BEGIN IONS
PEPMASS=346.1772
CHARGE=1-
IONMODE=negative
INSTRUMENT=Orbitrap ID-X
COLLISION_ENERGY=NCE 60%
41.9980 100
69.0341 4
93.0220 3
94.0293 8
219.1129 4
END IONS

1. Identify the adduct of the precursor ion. [M-H]-
2. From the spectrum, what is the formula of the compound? C18H25N3O4
3. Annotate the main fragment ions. 94.0293 C5H4NO-; 69.0341 C4H5O-; 41.9980 CNO-
4. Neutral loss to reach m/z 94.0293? C13H20N2O3
5. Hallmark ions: 41.9980 = cyanate
6. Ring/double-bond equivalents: 8
7. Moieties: amide; alcohol; pyridine; piperidine
8. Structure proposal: NC(=O)C1(O)CCN(C(=O)c2ccnc(OC3CCCCC3)c2)CC1
9. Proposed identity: 1-[2-(cyclohexyloxy)pyridine-4-carbonyl]-4-hydroxypiperidine-4-carboxamide
